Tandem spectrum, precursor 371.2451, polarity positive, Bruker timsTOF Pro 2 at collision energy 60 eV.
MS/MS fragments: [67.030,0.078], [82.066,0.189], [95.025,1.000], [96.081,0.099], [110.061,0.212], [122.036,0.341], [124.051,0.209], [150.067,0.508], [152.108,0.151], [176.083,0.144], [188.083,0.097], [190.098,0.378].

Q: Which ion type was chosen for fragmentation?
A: [M+H]+
Q: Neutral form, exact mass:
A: 370.2369
Q: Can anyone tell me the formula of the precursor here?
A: C21H31N4O2+
Q: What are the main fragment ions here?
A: 190.098 C10H12N3O+; 152.108 C9H14NO+; 150.067 C7H8N3O+; 124.051 C5H6N3O+; 122.036 C5H4N3O+; 110.061 C6H8NO+; 95.025 C4H3N2O+; 82.066 C5H8N+
Q: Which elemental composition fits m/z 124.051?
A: C5H6N3O+
Q: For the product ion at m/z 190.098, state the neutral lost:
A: C11H19NO
Q: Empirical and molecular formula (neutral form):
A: C21H30N4O2
Q: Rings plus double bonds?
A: 9
Q: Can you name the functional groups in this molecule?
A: lactam; aniline nitrogen; piperidine
Q: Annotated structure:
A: C1(=O)CCC2CN(c3cncc(OC4CCCCC4)n3)CCC2N1C1CC1
